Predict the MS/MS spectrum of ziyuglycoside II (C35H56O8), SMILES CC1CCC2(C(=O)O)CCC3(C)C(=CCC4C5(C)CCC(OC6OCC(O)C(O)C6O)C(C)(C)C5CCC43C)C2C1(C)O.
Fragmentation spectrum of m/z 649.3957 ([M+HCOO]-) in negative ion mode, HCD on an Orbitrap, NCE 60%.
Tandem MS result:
s above 30% of base peak | 131.034; 101.024; 59.013 [C2H3O2-]
m 5-30% | 85.029 [C4H5O2-]; 83.013 [C4H3O2-]
